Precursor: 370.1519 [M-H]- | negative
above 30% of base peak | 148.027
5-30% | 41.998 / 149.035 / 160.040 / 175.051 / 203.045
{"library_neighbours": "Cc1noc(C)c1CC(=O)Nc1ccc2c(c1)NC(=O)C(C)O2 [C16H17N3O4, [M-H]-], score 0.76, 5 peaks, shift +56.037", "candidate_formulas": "C18H21N5O4 (-0.5 ppm), C12H22N9O3P (+2.3 ppm), C13H21F4N5O3 (+3.0 ppm), C17H24F2N3O2P (+4.7 ppm); 36 CHNOPSFCl formulas within 5 ppm", "formula": "C18H21N5O4", "precursor_ion": "C18H20N5O4-", "diagnostic_ions": "41.998 = cyanate", "smiles": "Cc1noc(C2CCN(C(=O)Nc3ccc4c(c3)NC(=O)C(C)O4)CC2)n1", "instrument": "Orbitrap ID-X", "collision_energy": "60% (normalized)"}
